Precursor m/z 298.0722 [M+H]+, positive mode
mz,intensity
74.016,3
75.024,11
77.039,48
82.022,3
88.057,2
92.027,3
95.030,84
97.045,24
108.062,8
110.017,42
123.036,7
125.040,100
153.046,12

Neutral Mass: 297.0646
Formula: C11H14F3NO3S
Precursor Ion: C11H15F3NO3S+
Fragments: 125.040 C7H6FO+, 110.017 C6H3FO+, 108.062 C4H8F2N+, 97.045 C6H6F+, 95.030 C6H4F+
Groups: methoxy, sulfonamide, benzene ring, aryl fluoride
Smiles: CCN(CC(F)F)S(=O)(=O)c1ccc(F)c(OC)c1
Name: N-(2,2-difluoroethyl)-N-ethyl-4-fluoro-3-methoxybenzene-1-sulfonamide
Instrument: Bruker timsTOF Pro 2
Collision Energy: 40 eV
Ccs: 155.0
